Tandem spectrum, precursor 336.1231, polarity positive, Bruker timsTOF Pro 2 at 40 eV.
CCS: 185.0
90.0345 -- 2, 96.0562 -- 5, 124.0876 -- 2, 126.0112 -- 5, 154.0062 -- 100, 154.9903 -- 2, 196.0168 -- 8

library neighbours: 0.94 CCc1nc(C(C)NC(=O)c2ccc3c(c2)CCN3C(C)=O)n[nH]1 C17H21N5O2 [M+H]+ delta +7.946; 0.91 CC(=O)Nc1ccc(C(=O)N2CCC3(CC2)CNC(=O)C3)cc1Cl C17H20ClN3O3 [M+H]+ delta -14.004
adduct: [M+H]+
candidate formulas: C15H18ClN5O2 (+2.7 ppm), C9H18F4N5O2P (+7.2 ppm), C12H22ClN5O2S (-7.3 ppm); 68 CHNOPSFCl formulas within 10 ppm
formula: C15H18ClN5O2
precursor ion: C15H19ClN5O2+
smiles: c1nc(C(C)NC(=O)c2ccc(NC(C)=O)c(Cl)c2)n(CC)n1
name: 3-chloro-4-acetamido-N-[1-(1-ethyl-1H-1,2,4-triazol-5-yl)ethyl]benzamide
